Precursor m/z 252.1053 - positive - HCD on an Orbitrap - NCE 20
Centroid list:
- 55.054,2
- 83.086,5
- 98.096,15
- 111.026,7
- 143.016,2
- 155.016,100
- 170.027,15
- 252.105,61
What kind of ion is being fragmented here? [M+H]+
Candidate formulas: C13H17NO2S (+0.1 ppm), C11H11F2N5 (-0.9 ppm), C6H17N7S2 (-2.6 ppm), C8H18ClN5S (+3.5 ppm); 6 CHNOPSFCl formulas within 5 ppm
Candidate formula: C13H17NO2S
What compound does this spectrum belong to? 5-cyclohexyl-5,6-dihydro-4H-thieno[2,3-c]pyrrole-2-carboxylic acid
Annotation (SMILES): O=C(O)c1cc2c(s1)CN(C1CCCCC1)C2
